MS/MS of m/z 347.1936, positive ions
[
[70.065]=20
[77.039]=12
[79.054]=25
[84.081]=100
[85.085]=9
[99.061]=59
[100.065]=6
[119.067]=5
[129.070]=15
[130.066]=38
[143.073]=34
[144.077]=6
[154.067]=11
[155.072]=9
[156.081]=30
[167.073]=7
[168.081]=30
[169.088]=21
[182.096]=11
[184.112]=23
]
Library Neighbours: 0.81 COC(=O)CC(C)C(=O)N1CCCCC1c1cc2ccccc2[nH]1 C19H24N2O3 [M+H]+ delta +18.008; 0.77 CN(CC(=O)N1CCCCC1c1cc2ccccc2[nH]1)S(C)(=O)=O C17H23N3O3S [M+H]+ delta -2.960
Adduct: [M+H]+
Neutral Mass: 346.1857
Formula: C20H24F2N2O
Fragments: 156.081 C11H10N+; 143.073 C10H9N+; 130.066 C9H8N+; 99.061 C6H8F+; 84.081 C5H10N+
Smiles: O=C(C1CCCC(F)(F)C1)N1CCCCC1c1cc2ccccc2[nH]1
Instrument: Bruker timsTOF Pro 2
Collision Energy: 60 eV
Ccs: 180.4
